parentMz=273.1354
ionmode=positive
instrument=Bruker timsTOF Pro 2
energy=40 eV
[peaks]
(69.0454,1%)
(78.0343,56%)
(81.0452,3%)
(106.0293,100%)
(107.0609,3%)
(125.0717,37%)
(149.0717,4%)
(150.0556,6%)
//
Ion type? [M+H]+. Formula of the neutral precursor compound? C14H16N4O2. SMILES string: n1cccn1CC1CN(C(=O)c2cccnc2)CCO1.
